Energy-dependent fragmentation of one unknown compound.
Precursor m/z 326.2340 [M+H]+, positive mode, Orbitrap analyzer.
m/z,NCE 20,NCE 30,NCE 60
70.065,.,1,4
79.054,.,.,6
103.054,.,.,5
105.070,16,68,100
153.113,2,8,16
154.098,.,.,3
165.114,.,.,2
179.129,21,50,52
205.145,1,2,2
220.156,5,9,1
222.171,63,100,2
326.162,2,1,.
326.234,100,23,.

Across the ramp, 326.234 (C19H28N5+) is the base peak at the low end and 105.070 (C8H9+) at the high end.
FORMULA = C19H27N5
SMILES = Cc1cc(N(C)C)nc(N2CCN(C(C)c3ccccc3)CC2)n1
